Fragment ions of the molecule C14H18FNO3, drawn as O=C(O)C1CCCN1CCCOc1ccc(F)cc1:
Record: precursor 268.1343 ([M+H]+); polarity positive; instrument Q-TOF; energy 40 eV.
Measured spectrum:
large [above 30% of base peak]	83.0735 [C5H9N+] 84.0812 [C5H10N+] 100.0761 [C5H10NO+] 110.0968 [C7H12N+] 125.0401 [C7H6FO+]
medium [5-30%]	70.0656 [C4H8N+] 128.0711 [C6H10NO2+] 222.1292 [C13H17FNO+]
CCS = 160.6
